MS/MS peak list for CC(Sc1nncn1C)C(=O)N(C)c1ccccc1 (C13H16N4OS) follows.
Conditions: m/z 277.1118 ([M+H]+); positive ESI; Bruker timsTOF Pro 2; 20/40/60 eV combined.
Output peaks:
strong (>30%): 134.097 [C9H12N+] 142.044 [C5H8N3S+] 170.039 [C6H8N3OS+]
medium (5-30%): 77.040 [C6H5+] 104.051 [C7H6N+] 105.071 106.067 116.029 [C3H6N3S+] 118.066 [C8H8N+] 119.074 [C8H9N+] 162.092 [C10H12NO+] 277.113 [C13H17N4OS+]
weak (<5%): 91.055 [C7H7+] 103.055 132.082 [C9H10N+]
CCS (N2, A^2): 161.1
